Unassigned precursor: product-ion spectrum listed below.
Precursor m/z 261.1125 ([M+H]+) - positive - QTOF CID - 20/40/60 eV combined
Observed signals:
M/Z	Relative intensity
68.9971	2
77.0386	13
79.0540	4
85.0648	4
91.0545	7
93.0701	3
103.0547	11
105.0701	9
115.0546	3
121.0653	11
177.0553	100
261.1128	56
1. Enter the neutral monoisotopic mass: 260.1049
2. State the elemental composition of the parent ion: C15H17O4+
3. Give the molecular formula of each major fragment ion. 177.0553 C10H9O3+, 103.0547 C8H7+, 85.0648 C5H9O+, 77.0386 C6H5+
4. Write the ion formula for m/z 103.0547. C8H7+
5. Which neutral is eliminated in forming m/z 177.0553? C5H8O
6. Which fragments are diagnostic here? 77.0386 = phenyl
7. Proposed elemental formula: C15H16O4
8. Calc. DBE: 8
9. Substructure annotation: benzene ring
10. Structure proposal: Cc1cc(=O)oc2cc(OCC3CCCO3)ccc12
11. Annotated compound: 4-methyl-7-[(oxolan-2-yl)methoxy]-2H-chromen-2-one
